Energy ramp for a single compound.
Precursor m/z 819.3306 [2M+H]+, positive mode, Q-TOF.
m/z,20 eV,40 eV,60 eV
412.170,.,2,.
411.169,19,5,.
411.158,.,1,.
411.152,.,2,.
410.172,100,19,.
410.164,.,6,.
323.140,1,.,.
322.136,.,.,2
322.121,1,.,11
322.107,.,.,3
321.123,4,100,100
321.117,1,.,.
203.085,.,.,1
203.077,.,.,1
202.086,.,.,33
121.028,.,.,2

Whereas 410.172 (C22H24N3O5+) is the most intense fragment under gentle conditions, 321.123 (C19H17N2O3+) prevails under harsh ones.
1. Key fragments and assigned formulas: 410.172 C22H24N3O5+, 321.123 C19H17N2O3+, 202.086 C12H12NO2+
2. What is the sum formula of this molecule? C22H23N3O5
3. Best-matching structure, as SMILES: COC(=O)CNC(=O)c1ccc(NC(=O)c2ccc(N3CCCCC3=O)cc2)cc1
